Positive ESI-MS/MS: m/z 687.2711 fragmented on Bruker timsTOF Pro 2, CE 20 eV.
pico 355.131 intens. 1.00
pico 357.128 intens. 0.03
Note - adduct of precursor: [2M+Na]+
Top-ranked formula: C17H21ClN4O
Report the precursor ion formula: C34H42Cl2N8NaO2+
Anyone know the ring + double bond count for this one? 9
